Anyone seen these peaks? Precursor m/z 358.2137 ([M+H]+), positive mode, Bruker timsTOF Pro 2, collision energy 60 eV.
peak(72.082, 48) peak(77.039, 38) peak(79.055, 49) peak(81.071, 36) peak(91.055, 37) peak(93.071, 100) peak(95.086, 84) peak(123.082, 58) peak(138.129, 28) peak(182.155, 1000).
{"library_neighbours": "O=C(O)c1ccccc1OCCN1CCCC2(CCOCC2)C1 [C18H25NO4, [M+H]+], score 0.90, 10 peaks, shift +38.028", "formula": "C20H27N3O3", "smiles": "CC(C(=O)N1CC(=O)Nc2ccccc21)N1CCCC2(CCOCC2)C1", "name": "4-(2-{9-oxa-2-azaspiro[5.5]undecan-2-yl}propanoyl)-1,2,3,4-tetrahydroquinoxalin-2-one"}
